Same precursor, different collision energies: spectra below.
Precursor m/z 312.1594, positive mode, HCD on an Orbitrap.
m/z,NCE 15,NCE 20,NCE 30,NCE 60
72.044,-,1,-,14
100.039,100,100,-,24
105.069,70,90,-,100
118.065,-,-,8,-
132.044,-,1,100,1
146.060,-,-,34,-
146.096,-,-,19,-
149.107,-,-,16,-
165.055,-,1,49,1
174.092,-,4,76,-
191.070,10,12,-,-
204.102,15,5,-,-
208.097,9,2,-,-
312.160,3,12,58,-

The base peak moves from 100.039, C4H6NO2+, at the lowest energy to 105.069, C8H9+, at the highest.
{"adduct": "[M+H]+", "fragments": "204.102 C12H14NO2+; 191.070 C11H11O3+; 174.092 C11H12NO+; 146.096 C10H12N+; 146.060 C9H8NO+; 132.044 C8H6NO+; 105.069 C8H9+; 100.039 C4H6NO2+", "formula": "C19H21NO3", "smiles": "Cc1ccc(OC(=O)CCC(=O)NC(C)c2ccccc2)cc1"}
